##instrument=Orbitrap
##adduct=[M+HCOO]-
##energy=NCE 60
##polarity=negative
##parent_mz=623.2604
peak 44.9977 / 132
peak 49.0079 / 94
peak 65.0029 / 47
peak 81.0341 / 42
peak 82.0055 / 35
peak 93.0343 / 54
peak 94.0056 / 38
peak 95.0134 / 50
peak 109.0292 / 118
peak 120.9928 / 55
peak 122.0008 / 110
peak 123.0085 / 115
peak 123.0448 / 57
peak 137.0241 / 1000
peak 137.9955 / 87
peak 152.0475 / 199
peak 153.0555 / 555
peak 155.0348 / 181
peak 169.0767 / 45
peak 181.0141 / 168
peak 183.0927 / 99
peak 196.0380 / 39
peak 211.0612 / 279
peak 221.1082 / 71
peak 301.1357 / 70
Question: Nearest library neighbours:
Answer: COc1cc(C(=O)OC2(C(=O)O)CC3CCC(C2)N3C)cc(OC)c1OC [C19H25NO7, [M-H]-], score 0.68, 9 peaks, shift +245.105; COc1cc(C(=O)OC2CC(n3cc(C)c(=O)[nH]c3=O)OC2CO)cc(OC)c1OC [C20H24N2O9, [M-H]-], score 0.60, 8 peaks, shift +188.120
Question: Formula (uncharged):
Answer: C32H38N2O8
Question: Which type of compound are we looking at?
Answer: Alkaloids and derivatives > Yohimbine alkaloids
Question: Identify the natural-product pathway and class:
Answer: Alkaloids / Tryptophan alkaloids
Question: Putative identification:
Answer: Deserpidine
Question: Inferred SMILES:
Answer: COC(=O)C1C2CC3c4[nH]c5ccccc5c4CCN3CC2CC(OC(=O)c2cc(OC)c(OC)c(OC)c2)C1OC
Question: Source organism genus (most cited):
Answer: Rauvolfia
